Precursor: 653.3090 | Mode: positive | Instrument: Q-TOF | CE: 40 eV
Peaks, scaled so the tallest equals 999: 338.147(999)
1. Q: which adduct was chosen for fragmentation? [2M+Na]+
2. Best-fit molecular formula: C17H21N3O3
3. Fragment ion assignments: 338.147 C17H21N3NaO3+
